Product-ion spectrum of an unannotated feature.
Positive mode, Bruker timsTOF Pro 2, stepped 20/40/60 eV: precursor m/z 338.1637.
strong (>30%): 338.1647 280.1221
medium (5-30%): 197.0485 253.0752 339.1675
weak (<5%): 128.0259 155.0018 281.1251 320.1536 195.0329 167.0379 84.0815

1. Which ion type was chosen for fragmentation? [M+H]+
2. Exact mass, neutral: 337.1557
3. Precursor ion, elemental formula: C17H25ClN3O2+
4. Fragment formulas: 320.1536 C17H23ClN3O+; 280.1221 C14H19ClN3O+; 253.0752 C12H14ClN2O2+; 197.0485 C9H10ClN2O+; 155.0018 C6H4ClN2O+
5. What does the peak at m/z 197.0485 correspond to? C9H10ClN2O+
6. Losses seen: H2O (water) to 320.1536, C5H11N (piperidine) to 253.0752
7. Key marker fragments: 84.0815 = tetrahydropyridinium (piperidine type)
8. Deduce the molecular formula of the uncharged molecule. C17H24ClN3O2
9. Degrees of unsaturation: 7
10. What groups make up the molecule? amide, aniline nitrogen, pyridine, piperidine, morpholine, aryl chloride
11. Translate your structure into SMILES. CC1CN(c2ncc(C(=O)N3CCCCC3)cc2Cl)CC(C)O1
